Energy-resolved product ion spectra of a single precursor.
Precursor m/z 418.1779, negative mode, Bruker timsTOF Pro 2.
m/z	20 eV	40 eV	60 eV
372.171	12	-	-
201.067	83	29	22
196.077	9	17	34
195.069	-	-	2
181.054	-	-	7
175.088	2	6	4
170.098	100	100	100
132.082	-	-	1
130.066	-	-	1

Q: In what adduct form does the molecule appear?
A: [M+HCOO]-
Q: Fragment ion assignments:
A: 372.171 C23H22N3O2-, 201.067 C11H9N2O2-, 196.077 C13H10NO-, 170.098 C12H12N-
Q: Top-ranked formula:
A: C23H23N3O2
Q: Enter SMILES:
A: Cc1nc2ccccc2c(C)c1CC(=O)N1Cc2ccccc2CC1C(N)=O
